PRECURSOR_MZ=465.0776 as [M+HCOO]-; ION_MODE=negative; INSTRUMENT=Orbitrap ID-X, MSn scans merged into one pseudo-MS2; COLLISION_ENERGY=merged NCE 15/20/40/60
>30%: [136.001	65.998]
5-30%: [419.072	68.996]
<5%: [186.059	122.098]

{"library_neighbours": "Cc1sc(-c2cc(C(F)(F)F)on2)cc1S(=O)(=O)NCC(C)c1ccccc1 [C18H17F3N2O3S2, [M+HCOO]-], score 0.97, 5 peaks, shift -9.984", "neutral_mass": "420.0789", "formula": "C17H19F3N2O3S2", "smiles": "Cc1sc(-c2cc(C(F)(F)F)on2)cc1S(=O)(=O)NCCC1=CCCCC1", "name": "N-[2-(CYCLOHEX-1-EN-1-YL)ETHYL]-2-METHYL-5-[5-(TRIFLUOROMETHYL)-1,2-OXAZOL-3-YL]THIOPHENE-3-SULFONAMIDE"}
